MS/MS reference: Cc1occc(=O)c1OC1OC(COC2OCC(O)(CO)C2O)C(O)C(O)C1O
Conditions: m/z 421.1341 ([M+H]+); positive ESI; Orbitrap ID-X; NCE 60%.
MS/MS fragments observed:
- DOMINANT (above 30% of base peak): 127.0388
- INTERMEDIATE (5-30%): 69.0333 85.0282
- MINOR (below 5%): 57.0334 97.0282
